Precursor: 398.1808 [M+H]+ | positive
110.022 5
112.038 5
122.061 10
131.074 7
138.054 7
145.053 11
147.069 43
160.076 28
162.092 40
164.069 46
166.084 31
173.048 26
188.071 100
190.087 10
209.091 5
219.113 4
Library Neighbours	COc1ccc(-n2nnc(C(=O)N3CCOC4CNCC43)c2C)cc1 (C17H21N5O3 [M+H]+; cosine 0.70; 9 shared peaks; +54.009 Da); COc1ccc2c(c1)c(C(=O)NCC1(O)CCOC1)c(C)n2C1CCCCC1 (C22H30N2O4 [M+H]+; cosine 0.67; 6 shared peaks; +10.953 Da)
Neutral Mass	397.1726
Formula	C18H22F3N5O2
Fragments	209.091 C8H12F3N2O+; 166.084 C7H11F3N+; 164.069 C7H9F3N+; 138.054 C5H7F3N+; 112.038 C3H5F3N+; 110.022 C3H3F3N+
Smiles	COc1ccc(-n2nnc(C(=O)NCC3CCN(CC(F)(F)F)C3)c2C)cc1
Instrument	Bruker timsTOF Pro 2
Collision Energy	40 eV
Ccs	194.8
